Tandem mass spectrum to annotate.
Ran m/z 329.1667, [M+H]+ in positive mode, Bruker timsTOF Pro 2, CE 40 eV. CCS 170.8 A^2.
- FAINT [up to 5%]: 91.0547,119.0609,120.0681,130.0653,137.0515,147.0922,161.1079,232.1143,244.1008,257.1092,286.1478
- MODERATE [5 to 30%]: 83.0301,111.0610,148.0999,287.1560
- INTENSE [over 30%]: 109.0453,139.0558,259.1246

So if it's [M+H]+, the molecule itself is 329.1667 - 1.0073 = 328.1594 Da.
Elemental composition C19H21FN2O2 (+2.2 ppm, RDBE 10), picked from 42 formulas within 10 ppm.
Product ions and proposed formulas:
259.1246 C15H16FN2O+, loss of C4H6O
148.0999 C9H12N2+, loss of C10H10FO2
139.0558 C8H8FO+, loss of C11H14N2O
111.0610 C7H8F+, loss of C12H14N2O2
109.0453 C7H6F+, loss of C12H16N2O2; fluorobenzyl
Parts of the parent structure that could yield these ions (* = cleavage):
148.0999 *N1CCCN(*)c2ccccc21
139.0558 *Cc1cc(F)ccc1OC
111.0610 *Cc1cc(F)ccc1*
109.0453 *Cc1cc(F)ccc1*
So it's COc1ccc(F)cc1CN1CCCN(C(C)=O)c2ccccc21, which fits C19H21FN2O2.
